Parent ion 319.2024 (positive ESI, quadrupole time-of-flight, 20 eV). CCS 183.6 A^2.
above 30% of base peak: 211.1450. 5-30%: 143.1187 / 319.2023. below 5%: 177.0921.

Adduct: [M+H]+
Formula: C18H26N2O3
Smiles: Cc1cccc(OCCCC(=O)N2CCC(CC(N)=O)CC2)c1
